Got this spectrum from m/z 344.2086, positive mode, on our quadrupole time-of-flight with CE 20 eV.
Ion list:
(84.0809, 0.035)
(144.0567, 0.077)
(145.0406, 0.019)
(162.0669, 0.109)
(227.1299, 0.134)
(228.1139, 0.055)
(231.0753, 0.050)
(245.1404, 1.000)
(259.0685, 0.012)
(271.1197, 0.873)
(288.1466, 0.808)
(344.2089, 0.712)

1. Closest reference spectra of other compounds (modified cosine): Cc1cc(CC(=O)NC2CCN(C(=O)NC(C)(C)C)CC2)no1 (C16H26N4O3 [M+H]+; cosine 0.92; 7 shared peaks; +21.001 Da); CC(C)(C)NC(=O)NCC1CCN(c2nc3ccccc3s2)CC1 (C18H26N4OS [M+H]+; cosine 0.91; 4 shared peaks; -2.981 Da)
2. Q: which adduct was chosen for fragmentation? [M+H]+
3. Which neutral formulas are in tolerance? C18H25N5O2 (+1.5 ppm), C16H30N3O3P (-3.4 ppm), C13H31FN3O4P (-6.7 ppm); 29 CHNOPSFCl formulas within 10 ppm
4. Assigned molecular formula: C18H25N5O2
5. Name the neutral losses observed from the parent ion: C4H8 (butene) to 288.1466
6. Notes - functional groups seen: amide; urea; pyridine; piperidine; imidazole
7. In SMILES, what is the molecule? CC(C)(C)NC(=O)N1CCC(NC(=O)c2cn3ccccc3n2)CC1
